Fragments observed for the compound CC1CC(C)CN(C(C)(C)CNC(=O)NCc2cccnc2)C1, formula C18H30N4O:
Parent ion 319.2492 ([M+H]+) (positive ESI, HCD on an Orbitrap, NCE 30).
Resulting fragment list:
DOMINANT (30-100%): 206.129 [C11H16N3O+] 135.055 [C7H7N2O+] 72.081 [C4H10N+]
INTERMEDIATE (5-30%): 319.250 [C18H31N4O+] 185.201 [C11H25N2+] 114.128 [C7H16N+]
MINOR (0-5%): 168.175 [C11H22N+] 55.054 [C4H7+]
